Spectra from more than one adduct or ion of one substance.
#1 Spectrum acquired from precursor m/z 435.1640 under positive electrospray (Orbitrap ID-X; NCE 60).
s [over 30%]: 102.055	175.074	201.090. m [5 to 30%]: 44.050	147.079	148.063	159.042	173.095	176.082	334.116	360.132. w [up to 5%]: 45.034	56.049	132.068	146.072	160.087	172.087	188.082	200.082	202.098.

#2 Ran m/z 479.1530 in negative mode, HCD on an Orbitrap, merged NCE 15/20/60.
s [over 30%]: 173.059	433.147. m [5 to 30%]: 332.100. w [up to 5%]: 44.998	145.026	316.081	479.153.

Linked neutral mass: 434.1567 from 435.1640 as [M+H]+; 434.1548 from 479.1530 as [M+HCOO]-
formula	C21H21F3N4O3
fragments	from the [M+HCOO]- precursor, 433.147 C21H20F3N4O3-
smiles	Cc1nc2ccc(NCc3cccc(C(F)(F)F)c3)cc2n(CCNC(=O)CO)c1=O
